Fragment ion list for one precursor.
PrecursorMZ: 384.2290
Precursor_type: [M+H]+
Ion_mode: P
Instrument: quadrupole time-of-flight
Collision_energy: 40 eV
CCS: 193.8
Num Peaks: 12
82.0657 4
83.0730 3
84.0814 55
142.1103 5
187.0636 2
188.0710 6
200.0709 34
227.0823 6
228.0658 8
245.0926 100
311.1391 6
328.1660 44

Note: [M+H]+ assumed; M = 384.2290 - 1.0073 = 383.2217 Da.
Candidates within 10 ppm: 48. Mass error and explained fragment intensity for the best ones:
C14H31ClFN7O2 +1.4 ppm, 61%
C22H29N3O3 +2.2 ppm, 78%
C12H27F2N9O3 +3.2 ppm, 63%
The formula C22H29N3O3 best accounts for the observed fragments, at +2.2 ppm and RDBE 10.
Proposed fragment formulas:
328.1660 C18H22N3O3+, loss of butene (C4H8)
245.0926 C13H13N2O3+, loss of C9H17N
228.0658 C13H10NO3+, loss of C9H20N2
227.0823 C13H11N2O2+, loss of C9H19NO
200.0709 C12H10NO2+, loss of C10H20N2O
188.0710 C11H10NO2+, loss of C11H20N2O
84.0814 C5H10N+, loss of C17H20N2O3; tetrahydropyridinium (piperidine type)
Proposed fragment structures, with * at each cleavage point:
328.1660 *N1CCC(NC(=O)COc2ccc(Oc3ccccn3)cc2)CC1
245.0926 *NC(=O)COc1ccc(Oc2ccccn2)cc1
228.0658 *C(=O)COc1ccc(Oc2ccccn2)cc1
200.0709 *COc1ccc(Oc2ccccn2)cc1
The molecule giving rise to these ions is CC(C)(C)N1CCC(NC(=O)COc2ccc(Oc3ccccn3)cc2)CC1 (C22H29N3O3).
